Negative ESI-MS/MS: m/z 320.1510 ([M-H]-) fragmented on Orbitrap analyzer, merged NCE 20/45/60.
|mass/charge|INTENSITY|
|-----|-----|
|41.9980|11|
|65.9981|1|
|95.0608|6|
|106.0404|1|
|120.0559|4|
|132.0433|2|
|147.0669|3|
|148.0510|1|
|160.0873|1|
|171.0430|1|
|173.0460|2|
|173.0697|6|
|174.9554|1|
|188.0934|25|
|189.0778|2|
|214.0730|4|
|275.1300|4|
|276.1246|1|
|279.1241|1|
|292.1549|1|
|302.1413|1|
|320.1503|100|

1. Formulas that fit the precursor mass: C18H27NS2 (-0.7 ppm), C13H19F4N5 (+1.9 ppm), C18H19N5O (-2.1 ppm), C15H25F2NO2S (+2.7 ppm), C12H24ClN5O3 (+4.7 ppm); 12 CHNOPSFCl formulas within 5 ppm
2. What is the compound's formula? C18H19N5O
3. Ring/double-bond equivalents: 12
4. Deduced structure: Cc1cc(C)nn1-c1ncc(NC(=O)c2cc(C)ccc2C)cn1
